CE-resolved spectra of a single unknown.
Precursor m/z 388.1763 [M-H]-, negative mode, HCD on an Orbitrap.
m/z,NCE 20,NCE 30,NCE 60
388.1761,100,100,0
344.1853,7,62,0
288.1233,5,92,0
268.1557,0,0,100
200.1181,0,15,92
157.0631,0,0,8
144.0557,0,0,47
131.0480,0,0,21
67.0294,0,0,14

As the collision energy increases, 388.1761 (C22H22N5O2-) gives way to 268.1557 (C15H18N5-) as the dominant ion.
fragments: 344.1853 C21H22N5-, 288.1233 C17H14N5-, 268.1557 C15H18N5-
formula: C22H23N5O2
smiles: O=C(O)c1cccc(Nc2ccnc(Nc3ccc(N4CCCCC4)cc3)n2)c1
